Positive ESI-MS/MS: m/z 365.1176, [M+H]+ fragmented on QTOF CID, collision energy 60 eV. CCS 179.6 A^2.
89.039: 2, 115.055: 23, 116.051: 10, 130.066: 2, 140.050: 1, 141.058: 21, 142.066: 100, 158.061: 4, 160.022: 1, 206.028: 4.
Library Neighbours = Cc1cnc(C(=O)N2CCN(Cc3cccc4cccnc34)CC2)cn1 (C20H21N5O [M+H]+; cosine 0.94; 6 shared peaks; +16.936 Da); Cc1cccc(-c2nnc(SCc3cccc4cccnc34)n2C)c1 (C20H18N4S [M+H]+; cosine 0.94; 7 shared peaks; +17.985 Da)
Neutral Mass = 364.1093
Candidate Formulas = C17H20N2O5S (+2.8 ppm), C12H18ClF5N4O (+3.8 ppm), C10H15ClF2N10O (+4.5 ppm), C10H23ClF2N6S2 (+5.8 ppm), C14H28Cl2FO3P (-9.3 ppm); 121 CHNOPSFCl formulas within 10 ppm
Formula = C17H20N2O5S
Fragments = 206.028 C10H8NO2S+; 142.066 C10H8N+
Smiles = Cc1ccc2cccnc2c1S(=O)(=O)NCC1(C(=O)O)CCOCC1
